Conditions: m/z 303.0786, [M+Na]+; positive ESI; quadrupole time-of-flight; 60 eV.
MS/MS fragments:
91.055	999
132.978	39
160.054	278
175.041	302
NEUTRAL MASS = 280.0882
PRECURSOR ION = C13H16N2NaO3S+
FORMULA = C13H16N2O3S
RDBE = 7
GROUPS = sulfonamide; benzene ring
SMILES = CC(C)c1cc(NS(=O)(=O)Cc2ccccc2)no1
